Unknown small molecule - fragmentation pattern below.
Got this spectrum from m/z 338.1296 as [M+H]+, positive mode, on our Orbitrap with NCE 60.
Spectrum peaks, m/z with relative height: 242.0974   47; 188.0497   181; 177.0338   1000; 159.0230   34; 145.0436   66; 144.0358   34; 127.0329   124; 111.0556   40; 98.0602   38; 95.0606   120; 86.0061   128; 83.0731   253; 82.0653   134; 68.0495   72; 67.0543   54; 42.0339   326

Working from [M+H]+: M = 338.1296 - 1.0073 = 337.1223 Da.
A 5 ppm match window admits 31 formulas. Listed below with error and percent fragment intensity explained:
C12H24N3O4PS -0.6 ppm, 100%
C11H20FN5O4S +0.9 ppm, 100%
C14H19N5O3S +4.3 ppm, 100%
Rather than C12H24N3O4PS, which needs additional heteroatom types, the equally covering C14H19N5O3S is selected (+4.3 ppm, RDBE 8).
Explaining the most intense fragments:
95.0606 C5H7N2+, loss of C9H13N3O3S
86.0061 C3H4NS+, loss of C11H16N4O3
83.0731 C5H9N+, loss of C9H11N4O3S
82.0653 C5H8N+, loss of C9H12N4O3S
42.0339 C2H4N+, loss of C12H16N4O3S
Substructures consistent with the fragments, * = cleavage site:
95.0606 *c1cn(C)c(C)n1
83.0731 *C1CCCN(*)C1
82.0653 *C1CCCN(*)C1
Correct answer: n1cccnc1OC1CCCN(S(=O)(=O)c2cn(C)c(C)n2)C1 with formula C14H19N5O3S
